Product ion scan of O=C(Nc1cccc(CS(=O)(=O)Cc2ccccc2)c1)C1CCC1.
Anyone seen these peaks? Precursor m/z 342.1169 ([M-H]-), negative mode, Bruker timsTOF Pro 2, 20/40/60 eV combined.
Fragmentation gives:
abundant [> 30 %]: 187.100 [C12H13NO-]; 342.117 [C19H20NO3S-]
less abundant [5–30 %]: 159.069 [C10H9NO-]; 132.046 [C8H6NO-]; 278.156
low abundance [≤ 5 %]: 105.059 [C7H7N-]; 63.964 [O2S-]
